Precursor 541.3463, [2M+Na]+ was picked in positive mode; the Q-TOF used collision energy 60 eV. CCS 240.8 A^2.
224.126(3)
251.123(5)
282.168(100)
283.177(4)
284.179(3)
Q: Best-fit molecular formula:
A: C13H25NO4
Q: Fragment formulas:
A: 282.168 C13H25NNaO4+
Q: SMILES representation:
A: COCC1CN(C(=O)CC(C)(C)O)CC(C)(C)O1
